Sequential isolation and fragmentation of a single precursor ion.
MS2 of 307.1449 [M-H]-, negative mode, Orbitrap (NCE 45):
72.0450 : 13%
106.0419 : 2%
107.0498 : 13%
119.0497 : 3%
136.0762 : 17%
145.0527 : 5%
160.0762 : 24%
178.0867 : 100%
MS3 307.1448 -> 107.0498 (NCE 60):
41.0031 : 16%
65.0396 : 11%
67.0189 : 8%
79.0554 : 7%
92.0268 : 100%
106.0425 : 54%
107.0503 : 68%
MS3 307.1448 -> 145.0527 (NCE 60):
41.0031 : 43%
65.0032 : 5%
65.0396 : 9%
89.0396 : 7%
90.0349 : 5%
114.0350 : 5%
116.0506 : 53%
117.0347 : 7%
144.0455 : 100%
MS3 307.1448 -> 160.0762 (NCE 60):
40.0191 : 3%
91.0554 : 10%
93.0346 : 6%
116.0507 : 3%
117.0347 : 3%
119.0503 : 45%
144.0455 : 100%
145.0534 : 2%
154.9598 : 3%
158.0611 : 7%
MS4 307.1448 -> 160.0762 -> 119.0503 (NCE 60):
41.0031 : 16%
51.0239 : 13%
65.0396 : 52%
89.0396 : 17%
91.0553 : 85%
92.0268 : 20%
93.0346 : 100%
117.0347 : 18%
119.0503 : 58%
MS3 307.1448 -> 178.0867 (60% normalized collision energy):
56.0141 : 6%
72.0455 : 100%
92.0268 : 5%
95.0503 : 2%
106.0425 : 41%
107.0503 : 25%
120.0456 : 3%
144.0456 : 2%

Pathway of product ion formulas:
C19H19N2O2- -(C12H12N2O)-> C7H7O-
C19H19N2O2- -(C10H12NO)-> C9H7NO-
C19H19N2O2- -(C9H9NO)-> C10H10NO- -(C2H3N)-> C8H7O-
C19H19N2O2- -(C9H7N)-> C10H12NO2-
formula	C19H20N2O2
smiles	CN(Cc1cccc(O)c1)C(=O)CCc1c[nH]c2ccccc12
